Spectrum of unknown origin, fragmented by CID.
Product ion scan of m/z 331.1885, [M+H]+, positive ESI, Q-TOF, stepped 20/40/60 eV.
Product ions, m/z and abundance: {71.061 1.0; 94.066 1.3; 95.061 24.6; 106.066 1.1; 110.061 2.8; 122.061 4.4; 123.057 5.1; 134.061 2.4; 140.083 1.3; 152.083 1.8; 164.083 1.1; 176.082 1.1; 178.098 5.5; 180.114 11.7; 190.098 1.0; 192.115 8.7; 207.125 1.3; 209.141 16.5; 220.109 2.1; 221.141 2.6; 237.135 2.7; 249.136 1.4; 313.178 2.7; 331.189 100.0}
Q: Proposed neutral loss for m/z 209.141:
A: C6H6N2O
Q: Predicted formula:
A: C16H22N6O2
Q: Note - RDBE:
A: 9
Q: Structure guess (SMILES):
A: Cc1ccn(CC(=O)N2CCC(c3cc(O)nc(N(C)C)n3)C2)n1
